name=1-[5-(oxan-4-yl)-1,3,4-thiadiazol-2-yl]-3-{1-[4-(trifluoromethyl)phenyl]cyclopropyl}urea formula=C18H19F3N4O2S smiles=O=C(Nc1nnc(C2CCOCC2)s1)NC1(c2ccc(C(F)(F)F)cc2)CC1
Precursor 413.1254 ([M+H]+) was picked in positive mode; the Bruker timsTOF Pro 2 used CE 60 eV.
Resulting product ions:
strong (>30%): 168.060 186.070
medium (5-30%): 75.003 128.028 140.028 141.036 152.028 156.060 [C6H10N3S+] 165.051 [C10H7F2+] 166.045 194.039 212.049
Ion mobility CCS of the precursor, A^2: 197.5
